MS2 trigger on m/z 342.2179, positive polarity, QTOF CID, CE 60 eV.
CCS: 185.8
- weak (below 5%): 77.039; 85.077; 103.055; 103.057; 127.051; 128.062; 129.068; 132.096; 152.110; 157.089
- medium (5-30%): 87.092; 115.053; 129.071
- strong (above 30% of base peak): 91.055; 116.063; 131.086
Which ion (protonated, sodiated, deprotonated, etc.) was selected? [M+H]+
What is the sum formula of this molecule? C20H27N3O2
Identify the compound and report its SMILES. O=C(NCc1ccc2c(c1)CCC2)N1CCN(C(=O)C2CCC2)CC1
